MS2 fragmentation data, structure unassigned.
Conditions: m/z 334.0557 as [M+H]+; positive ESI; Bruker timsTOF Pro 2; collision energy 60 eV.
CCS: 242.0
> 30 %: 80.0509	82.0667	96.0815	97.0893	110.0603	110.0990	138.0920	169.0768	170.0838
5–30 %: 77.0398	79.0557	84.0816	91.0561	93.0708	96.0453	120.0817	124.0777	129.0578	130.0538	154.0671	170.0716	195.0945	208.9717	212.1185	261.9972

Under [M+H]+, neutral M equals 334.0557 - 1.0073 = 333.0484 Da.
Elemental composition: C15H16BrN3O, +2.2 ppm, RDBE 9.
Assign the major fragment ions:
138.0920 C8H12NO+, loss of C7H5BrN2
110.0603 C6H8NO+, loss of C9H9BrN2
96.0815 C6H10N+, loss of C9H7BrN2O
82.0667 C5H8N+, loss of C10H9BrN2O
80.0509 C5H6N+, loss of C10H11BrN2O
Confirmed: N#Cc1cc(Br)ccc1NC1CC(=O)N2CCCCC12 (C15H16BrN3O).
